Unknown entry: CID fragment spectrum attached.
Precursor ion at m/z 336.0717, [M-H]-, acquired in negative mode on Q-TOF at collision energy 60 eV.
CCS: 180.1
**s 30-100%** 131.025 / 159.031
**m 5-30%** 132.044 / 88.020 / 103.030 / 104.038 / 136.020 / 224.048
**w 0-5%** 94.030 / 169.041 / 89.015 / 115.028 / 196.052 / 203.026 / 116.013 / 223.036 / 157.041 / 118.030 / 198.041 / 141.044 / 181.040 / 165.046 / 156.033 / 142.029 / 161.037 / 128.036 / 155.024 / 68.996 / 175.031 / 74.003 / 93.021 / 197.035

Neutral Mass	337.0787
Formula	C14H10F3N5O2
Rdbe	11
Groups	amide; benzene ring; pyridine; trifluoromethyl
Smiles	O=C(Nc1ccc2[nH]nnc2c1)c1cccc(OCC(F)(F)F)n1
Name	N-(1H-1,2,3-benzotriazol-5-yl)-6-(2,2,2-trifluoroethoxy)pyridine-2-carboxamide
